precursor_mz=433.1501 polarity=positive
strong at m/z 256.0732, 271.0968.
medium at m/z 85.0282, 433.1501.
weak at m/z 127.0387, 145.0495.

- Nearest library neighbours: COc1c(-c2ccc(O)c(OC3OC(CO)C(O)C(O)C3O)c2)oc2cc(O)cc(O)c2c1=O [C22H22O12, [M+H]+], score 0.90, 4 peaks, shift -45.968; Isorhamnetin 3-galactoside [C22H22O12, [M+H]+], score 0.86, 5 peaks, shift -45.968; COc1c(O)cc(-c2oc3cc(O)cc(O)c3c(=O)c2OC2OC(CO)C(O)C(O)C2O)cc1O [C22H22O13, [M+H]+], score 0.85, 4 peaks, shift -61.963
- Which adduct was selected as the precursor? [M+H]+
- Possible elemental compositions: C22H24O9 (+1.8 ppm), C24H21FN4OS (+1.9 ppm), C23H26ClFN2OS (-2.4 ppm), C25H30Cl2S (-3.9 ppm), C12H21F4N8O3P (+4.1 ppm); 114 CHNOPSFCl formulas within 5 ppm
- What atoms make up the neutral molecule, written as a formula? C22H24O9
- What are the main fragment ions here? 271.0968 C16H15O4+; 256.0732 C15H12O4+; 145.0495 C6H9O4+; 85.0282 C4H5O2+
- Natural-product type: Polyketides; Polycyclic aromatic polyketides; Anthraquinones and anthrones
- Present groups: ketone; phenol; alcohol; methoxy; benzene ring
- What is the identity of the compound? Homonataloin B
- Can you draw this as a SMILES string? c12cc(C)cc(O)c1C(=O)c1c(ccc(O)c1OC)C2C1OC(CO)C(O)C(O)C1O
- Most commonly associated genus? Aloe
- Which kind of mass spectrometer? Orbitrap ID-X
- Energy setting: NCE 20%
